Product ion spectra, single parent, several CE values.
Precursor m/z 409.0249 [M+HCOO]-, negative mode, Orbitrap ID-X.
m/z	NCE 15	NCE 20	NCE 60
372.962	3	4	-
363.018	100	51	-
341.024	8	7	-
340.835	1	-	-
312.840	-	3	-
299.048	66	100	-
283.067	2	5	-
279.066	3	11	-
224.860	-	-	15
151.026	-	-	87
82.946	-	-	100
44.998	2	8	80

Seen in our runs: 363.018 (C12H19Cl4N2O2-) tops the low-energy scan, 82.946 (CHCl2-) tops the high-energy scan.
Question: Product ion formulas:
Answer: 363.018 C12H19Cl4N2O2-; 299.048 C11H18Cl3N2O-; 279.066 C11H17Cl2N2O2-; 82.946 CHCl2-
Question: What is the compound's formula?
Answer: C12H20Cl4N2O2
Question: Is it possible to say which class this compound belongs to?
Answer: Organic acids and derivatives > Carboxylic acids and derivatives > Carboxylic acid derivatives
Question: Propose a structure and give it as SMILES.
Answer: O=C(NCCCCCCCCNC(=O)C(Cl)Cl)C(Cl)Cl
